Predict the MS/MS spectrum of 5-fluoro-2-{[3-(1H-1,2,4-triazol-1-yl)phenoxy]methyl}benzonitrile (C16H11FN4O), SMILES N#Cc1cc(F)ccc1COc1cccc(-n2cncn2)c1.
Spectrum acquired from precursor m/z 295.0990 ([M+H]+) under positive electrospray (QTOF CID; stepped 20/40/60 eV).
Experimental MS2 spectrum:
79.0420, 0.495
92.0264, 0.059
105.0453, 0.028
106.0533, 0.164
132.0564, 0.054
133.0643, 0.508
134.0414, 0.198 [C8H5FN+]
161.0594, 0.733 [C8H7N3O+]
198.0721, 0.020 [C13H9FN+]
295.0997, 1.000 [C16H12FN4O+]
Ion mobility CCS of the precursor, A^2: 166.2
